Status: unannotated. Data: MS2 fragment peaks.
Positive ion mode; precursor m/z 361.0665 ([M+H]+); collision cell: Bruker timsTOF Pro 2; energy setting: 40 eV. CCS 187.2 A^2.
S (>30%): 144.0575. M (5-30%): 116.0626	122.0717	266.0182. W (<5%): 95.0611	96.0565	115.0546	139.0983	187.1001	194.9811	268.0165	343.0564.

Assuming [M+H]+, what neutral mass results? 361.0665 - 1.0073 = 360.0592 Da.
The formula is C16H17BrN4O (+1.8 ppm, RDBE 10).
Peak-by-peak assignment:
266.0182 C12H13BrNO+, loss of C4H5N3
139.0983 C6H11N4+, loss of C10H7BrO
122.0717 C6H8N3+, loss of C10H10BrNO
116.0626 C9H8+, loss of C7H10BrN4O
115.0546 C9H7+, loss of C7H11BrN4O
Structural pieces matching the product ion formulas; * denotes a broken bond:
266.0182 *CCNC(=O)C1CC1c1ccc(Br)cc1
139.0983 *NCCNc1cnccn1
122.0717 *CCNc1cnccn1
116.0626 *c1ccc(C2CC2*)cc1
So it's O=C(NCCNc1cnccn1)C1CC1c1ccc(Br)cc1, which fits C16H17BrN4O.
